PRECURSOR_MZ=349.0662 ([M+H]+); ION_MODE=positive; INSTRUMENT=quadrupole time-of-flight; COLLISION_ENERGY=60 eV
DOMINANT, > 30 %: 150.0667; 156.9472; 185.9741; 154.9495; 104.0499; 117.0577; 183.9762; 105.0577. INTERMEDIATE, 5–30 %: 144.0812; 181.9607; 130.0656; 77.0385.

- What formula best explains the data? C15H17BrN4O
- SMILES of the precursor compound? Cn1ccnc(NC2CCN(c3ccccc3Br)C2)c1=O
